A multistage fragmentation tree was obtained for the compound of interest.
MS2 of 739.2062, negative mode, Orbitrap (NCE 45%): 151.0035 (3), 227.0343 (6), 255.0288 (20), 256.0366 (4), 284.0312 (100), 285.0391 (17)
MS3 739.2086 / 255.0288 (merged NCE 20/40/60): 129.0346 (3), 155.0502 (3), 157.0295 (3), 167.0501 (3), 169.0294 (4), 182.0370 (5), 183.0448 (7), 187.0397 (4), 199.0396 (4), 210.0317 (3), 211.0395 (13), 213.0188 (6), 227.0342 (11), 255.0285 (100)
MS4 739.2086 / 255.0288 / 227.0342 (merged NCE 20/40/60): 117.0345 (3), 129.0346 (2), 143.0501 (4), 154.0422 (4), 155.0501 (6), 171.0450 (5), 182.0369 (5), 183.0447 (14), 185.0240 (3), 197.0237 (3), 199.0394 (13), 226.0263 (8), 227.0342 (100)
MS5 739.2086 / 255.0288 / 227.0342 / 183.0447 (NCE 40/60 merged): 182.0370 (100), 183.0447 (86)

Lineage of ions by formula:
C33H39O19-, minus C19H32O14 gives C14H7O5-, minus CO gives C13H7O4-, minus CO2 gives C12H7O2-
1. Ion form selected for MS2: [M-H]-
2. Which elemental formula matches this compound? C33H40O19
3. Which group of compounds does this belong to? Flavonoids / Flavonoid glycosides
4. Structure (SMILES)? CC1OC(OCC2OC(Oc3c(-c4ccc(O)cc4)oc4cc(O)cc(O)c4c3=O)C(OC3OC(C)C(O)C(O)C3O)C(O)C2O)C(O)C(O)C1O
5. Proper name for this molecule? Clitorin
6. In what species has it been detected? Lysimachia nummularia, Lysimachia fortunei, Lysimachia christinae, Ginkgo biloba and 10 more
